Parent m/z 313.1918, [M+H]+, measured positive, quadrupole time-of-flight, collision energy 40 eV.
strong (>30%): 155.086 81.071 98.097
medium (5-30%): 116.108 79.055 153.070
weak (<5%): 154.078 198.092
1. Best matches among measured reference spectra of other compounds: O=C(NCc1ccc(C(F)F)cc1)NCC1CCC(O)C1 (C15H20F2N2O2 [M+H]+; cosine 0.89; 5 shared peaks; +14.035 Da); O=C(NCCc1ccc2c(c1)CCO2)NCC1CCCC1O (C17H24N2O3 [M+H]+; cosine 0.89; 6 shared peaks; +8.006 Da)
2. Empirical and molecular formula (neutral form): C19H24N2O2
3. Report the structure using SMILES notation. O=C(NCCc1cccc2ccccc12)NCC1CCCC1O
